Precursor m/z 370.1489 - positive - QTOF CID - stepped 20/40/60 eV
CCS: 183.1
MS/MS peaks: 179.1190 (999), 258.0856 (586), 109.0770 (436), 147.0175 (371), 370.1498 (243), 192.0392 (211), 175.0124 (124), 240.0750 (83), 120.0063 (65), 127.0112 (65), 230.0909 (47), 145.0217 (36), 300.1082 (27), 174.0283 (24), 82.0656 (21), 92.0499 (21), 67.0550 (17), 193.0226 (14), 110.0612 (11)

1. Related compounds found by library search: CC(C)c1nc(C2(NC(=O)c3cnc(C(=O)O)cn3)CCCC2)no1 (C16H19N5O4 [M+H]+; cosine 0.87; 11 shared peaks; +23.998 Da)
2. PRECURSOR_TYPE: [M+H]+
3. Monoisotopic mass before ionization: 369.1413
4. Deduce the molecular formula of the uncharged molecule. C16H18F3N5O2
5. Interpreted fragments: 258.0856 C11H11F3N3O+; 192.0392 C6H5F3N3O+; 147.0175 C5H2F3N2+
6. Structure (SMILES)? CC(C)c1nc(C2(NC(=O)c3cncc(C(F)(F)F)n3)CCCC2)no1
